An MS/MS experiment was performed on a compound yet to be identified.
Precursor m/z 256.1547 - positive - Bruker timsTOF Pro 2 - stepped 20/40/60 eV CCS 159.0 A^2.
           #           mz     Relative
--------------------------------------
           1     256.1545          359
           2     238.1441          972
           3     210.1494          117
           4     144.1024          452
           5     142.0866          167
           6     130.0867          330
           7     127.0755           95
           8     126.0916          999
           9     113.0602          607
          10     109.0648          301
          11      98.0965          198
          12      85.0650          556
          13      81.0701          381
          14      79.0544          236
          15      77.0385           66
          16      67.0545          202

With [M+H]+ as the ion type, we get M = 256.1547 - 1.0073 = 255.1474.
The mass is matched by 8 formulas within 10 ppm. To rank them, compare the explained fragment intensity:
C13H21NO4 +1.4 ppm, 100%
C11H18FN5O -8.3 ppm, 54%
C7H22N5O3P +5.5 ppm, 46%
Best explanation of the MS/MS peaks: C13H21NO4 (+1.4 ppm, RDBE 4).
Can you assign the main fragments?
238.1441 C13H20NO3+, loss of water (H2O)
144.1024 C7H14NO2+, loss of C6H8O2
130.0867 C6H12NO2+, loss of C7H10O2
126.0916 C7H12NO+, loss of C6H10O3
113.0602 C6H9O2+, loss of C7H13NO2
109.0648 C7H9O+, loss of C6H13NO3
85.0650 C5H9O+, loss of C8H13NO3
81.0701 C6H9+, loss of C7H13NO4
79.0544 C6H7+, loss of C7H15NO4
Annotation: O=C(O)C(CNC(=O)C1CCCOC1)CC1CC1, C13H21NO4
